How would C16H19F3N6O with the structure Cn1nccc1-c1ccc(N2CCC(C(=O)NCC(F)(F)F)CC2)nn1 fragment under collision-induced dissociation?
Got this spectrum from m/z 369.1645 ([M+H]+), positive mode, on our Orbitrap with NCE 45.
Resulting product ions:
161.0824;10.1
188.0931;100.0
214.1087;15.2
240.1246;5.2
242.1399;90.8
252.1247;6.3
270.1349;41.8
369.1634;18.3
